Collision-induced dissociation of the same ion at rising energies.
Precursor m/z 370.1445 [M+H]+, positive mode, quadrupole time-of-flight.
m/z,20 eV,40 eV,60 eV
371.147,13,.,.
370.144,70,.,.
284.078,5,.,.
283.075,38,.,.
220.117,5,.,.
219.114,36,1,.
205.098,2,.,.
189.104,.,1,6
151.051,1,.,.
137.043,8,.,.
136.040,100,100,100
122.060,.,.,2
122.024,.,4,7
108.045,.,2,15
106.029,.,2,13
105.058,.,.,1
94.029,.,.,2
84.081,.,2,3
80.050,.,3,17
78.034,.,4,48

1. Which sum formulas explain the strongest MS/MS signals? 283.075 C12H15N2O4S+, 219.114 C12H15N2O2+, 136.040 C7H6NO2+, 108.045 C6H6NO+, 106.029 C6H4NO+, 80.050 C5H6N+, 78.034 C5H4N+
2. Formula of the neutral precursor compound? C16H23N3O5S
3. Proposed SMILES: COc1ncccc1C(=O)N1CCCC(S(=O)(=O)N2CCOCC2)C1
4. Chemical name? 4-{[1-(2-methoxypyridine-3-carbonyl)piperidin-3-yl]sulfonyl}morpholine
